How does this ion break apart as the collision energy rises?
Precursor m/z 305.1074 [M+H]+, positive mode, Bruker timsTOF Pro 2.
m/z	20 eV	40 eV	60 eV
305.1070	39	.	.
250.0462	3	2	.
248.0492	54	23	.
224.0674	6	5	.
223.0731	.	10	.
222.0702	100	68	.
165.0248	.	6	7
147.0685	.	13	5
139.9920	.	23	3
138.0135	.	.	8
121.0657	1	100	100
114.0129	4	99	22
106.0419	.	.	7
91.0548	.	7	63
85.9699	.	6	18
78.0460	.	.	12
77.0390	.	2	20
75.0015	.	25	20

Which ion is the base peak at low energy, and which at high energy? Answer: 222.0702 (C10H12N3OS+) and 121.0657 (C8H9O+), respectively.
FRAGMENTS	248.0492 C11H10N3O2S+, 222.0702 C10H12N3OS+, 139.9920 C4H2N3OS+, 121.0657 C8H9O+, 114.0129 C3H4N3S+, 91.0548 C7H7+, 78.0460 C6H6+, 77.0390 C6H5+
FORMULA	C14H16N4O2S
SMILES	COc1cccc(Cc2nnc(NC(=O)NC3CC3)s2)c1
